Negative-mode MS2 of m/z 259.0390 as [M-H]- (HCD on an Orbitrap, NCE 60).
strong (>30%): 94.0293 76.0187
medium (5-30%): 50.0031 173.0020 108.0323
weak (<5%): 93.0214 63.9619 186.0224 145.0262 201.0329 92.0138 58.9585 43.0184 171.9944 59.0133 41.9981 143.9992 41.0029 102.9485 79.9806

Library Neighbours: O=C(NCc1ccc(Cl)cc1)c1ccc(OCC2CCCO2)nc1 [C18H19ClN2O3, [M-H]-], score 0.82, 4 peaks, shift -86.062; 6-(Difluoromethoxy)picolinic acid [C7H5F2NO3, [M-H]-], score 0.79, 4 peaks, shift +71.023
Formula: C9H12N2O5S
Smiles: CCOc1ccc(S(=O)(=O)NCC(=O)O)cn1
